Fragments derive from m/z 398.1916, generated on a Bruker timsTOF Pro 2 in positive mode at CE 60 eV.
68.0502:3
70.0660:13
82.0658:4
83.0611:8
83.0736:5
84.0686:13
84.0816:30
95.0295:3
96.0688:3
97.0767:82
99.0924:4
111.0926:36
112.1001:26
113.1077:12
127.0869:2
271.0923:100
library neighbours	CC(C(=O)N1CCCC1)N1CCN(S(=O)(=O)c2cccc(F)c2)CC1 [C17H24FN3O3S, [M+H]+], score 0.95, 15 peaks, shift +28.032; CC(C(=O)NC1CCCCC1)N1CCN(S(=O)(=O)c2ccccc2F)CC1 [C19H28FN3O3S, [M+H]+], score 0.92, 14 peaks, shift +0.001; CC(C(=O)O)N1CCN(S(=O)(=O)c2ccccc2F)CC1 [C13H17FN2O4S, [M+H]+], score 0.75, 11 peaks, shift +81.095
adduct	[M+H]+
formula	C19H28FN3O3S
smiles	CC(C(=O)NC1CCCCC1)N1CCN(S(=O)(=O)c2cccc(F)c2)CC1
